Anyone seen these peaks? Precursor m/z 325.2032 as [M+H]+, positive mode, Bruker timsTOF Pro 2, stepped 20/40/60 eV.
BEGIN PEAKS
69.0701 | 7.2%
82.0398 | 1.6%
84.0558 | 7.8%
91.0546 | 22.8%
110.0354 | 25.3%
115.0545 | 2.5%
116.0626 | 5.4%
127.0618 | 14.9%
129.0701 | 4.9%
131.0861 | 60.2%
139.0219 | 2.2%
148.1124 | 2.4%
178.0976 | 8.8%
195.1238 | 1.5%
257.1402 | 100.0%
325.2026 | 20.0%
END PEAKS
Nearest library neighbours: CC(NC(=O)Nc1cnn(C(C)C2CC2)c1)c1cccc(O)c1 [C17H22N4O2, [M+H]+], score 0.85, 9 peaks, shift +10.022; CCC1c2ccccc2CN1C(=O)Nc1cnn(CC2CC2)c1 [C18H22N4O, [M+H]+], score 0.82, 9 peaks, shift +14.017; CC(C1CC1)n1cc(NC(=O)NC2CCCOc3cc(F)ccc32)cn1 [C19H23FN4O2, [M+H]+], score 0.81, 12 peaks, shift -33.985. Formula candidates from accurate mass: C19H24N4O (+2.8 ppm), C18H28O5 (+6.9 ppm), C12H21FN10 (+7.6 ppm), C16H34ClO2P (-7.9 ppm); 23 CHNOPSFCl formulas within 10 ppm. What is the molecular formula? C19H24N4O. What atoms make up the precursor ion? C19H25N4O+. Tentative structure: CC(C1CC1)n1cc(NC(=O)NC2CCc3ccccc3C2)cn1. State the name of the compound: 3-[1-(1-cyclopropylethyl)-1H-pyrazol-4-yl]-1-(1,2,3,4-tetrahydronaphthalen-2-yl)urea.
